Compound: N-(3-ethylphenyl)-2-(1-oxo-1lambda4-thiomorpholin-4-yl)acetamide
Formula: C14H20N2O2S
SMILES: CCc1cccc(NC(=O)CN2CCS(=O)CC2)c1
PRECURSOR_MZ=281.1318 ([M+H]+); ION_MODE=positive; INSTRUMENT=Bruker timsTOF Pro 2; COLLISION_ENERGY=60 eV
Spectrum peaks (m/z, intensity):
(77.0056 | 1.00) C2H5OS+
(79.0539 | 0.07) C6H7+
(88.0217 | 0.56) C3H6NS+
(102.0377 | 0.16) C4H8NS+
(105.0703 | 0.06) C8H9+
(106.0664 | 0.08) C7H8N+
(119.0726 | 0.15) C8H9N+
(134.0967 | 0.48) C9H12N+
